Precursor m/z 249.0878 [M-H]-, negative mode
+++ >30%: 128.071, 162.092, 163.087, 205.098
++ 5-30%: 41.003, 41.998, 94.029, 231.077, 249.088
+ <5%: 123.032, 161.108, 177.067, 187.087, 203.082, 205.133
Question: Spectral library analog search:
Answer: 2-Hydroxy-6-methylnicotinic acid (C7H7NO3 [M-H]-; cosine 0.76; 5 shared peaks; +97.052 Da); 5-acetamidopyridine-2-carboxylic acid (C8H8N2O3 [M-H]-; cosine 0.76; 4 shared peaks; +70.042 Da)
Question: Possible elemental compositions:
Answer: C12H14N2O4 (-1.1 ppm), C7H15ClN6O2 (+2.3 ppm), C12H20ClFS (-3.0 ppm), C7H14F4N2O3 (+4.1 ppm), C13H15FN2S (+4.3 ppm); 6 CHNOPSFCl formulas within 5 ppm
Question: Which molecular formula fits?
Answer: C12H14N2O4
Question: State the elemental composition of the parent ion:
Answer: C12H13N2O4-
Question: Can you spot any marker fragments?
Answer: 41.998 = cyanate
Question: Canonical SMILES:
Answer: O=C(O)C1CCCCN1C(=O)c1ccc(=O)[nH]c1
Question: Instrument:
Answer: Orbitrap ID-X
Question: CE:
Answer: NCE 30
